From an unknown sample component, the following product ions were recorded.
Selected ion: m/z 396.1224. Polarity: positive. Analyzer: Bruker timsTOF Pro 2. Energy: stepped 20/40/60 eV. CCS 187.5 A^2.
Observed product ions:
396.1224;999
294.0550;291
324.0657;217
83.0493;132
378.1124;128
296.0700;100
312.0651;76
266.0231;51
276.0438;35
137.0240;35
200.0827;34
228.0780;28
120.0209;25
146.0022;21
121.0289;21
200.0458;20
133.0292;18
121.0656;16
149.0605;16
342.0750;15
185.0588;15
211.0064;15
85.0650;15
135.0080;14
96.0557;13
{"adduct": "[M+H]+", "neutral_mass": "395.1151", "precursor_ion": "C17H22N3O6S+", "fragments": "378.1124 C17H20N3O5S+, 324.0657 C13H14N3O5S+, 312.0651 C12H14N3O5S+, 296.0700 C12H14N3O4S+, 294.0550 C12H12N3O4S+, 276.0438 C12H10N3O3S+, 266.0231 C10H8N3O4S+, 83.0493 C5H7O+", "neutral_losses": "H2O (water) to 378.1124", "formula": "C17H21N3O6S", "rdbe": "9", "groups": "carboxylic acid, sulfonamide, benzene ring, pyrazole", "name": "2-ethoxy-5-{[1-(oxan-4-yl)-1H-pyrazol-3-yl]sulfamoyl}benzoic acid", "smiles": "CCOc1ccc(S(=O)(=O)Nc2ccn(C3CCOCC3)n2)cc1C(=O)O"}
